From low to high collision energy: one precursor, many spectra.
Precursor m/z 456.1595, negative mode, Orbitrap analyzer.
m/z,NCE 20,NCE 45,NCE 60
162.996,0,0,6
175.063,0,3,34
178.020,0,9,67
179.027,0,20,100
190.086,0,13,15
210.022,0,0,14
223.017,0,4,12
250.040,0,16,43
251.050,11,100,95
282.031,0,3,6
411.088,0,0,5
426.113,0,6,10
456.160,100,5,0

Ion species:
[M-H]-
Molecular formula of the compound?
C23H27N3O5S
Best-matching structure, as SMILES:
c1(=O)[nH]c(CN2CCc3cc(OC)c(OC)cc3C2C)nc2sc(C(=O)OCC)c(C)c12
